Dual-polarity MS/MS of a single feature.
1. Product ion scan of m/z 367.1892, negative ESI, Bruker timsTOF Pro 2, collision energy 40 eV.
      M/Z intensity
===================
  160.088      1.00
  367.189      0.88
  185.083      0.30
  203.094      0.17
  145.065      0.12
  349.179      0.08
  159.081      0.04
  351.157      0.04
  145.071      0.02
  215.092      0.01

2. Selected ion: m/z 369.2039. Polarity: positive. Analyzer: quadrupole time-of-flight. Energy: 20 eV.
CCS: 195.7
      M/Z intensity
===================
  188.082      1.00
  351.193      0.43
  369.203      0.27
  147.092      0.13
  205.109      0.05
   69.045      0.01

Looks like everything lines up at 368.1965 from 367.1892 as [M-H]-, 368.1966 from 369.2039 as [M+H]+ neutral.
- What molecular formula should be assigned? C19H24N6O2
- Write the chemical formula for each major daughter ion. from the [M+H]+ precursor, 351.193 C19H23N6O+; 205.109 C10H13N4O+; 188.082 C10H10N3O+; 147.092 C9H11N2+
- Output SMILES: CN(C)c1nc2cc(C(=O)NC3CC(Cn4cccn4)CC3O)ccc2[nH]1
